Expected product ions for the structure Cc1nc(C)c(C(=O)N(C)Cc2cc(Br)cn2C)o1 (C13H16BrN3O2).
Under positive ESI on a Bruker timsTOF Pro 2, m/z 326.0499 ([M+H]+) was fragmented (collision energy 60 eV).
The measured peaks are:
strong (>30%): 93.0579 [C6H7N+] 171.9762 [C6H7BrN+]
medium (5-30%): 92.0501 [C6H6N+] 98.0608 [C5H8NO+] 124.0397 [C6H6NO2+] 130.9497 133.0769 [C8H9N2+] 147.0926 170.9680 [C6H6BrN+]
weak (<5%): 82.0295 [C4H4NO+] 96.0451 [C5H6NO+] 97.0520 [C5H7NO+] 106.0656 [C7H8N+] 155.0827 [C7H11N2O2+]
